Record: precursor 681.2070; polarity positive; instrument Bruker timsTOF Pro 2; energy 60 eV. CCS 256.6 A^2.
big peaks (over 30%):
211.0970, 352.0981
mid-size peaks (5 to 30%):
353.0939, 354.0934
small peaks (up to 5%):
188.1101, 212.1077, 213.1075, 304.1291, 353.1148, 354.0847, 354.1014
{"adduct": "[2M+Na]+", "neutral_mass": "329.1086", "formula": "C18H19NO3S", "precursor_ion": "C36H38N2NaO6S2+", "smiles": "O=C(c1ccc(CS(=O)(=O)c2ccccc2)cc1)N1CCCC1"}
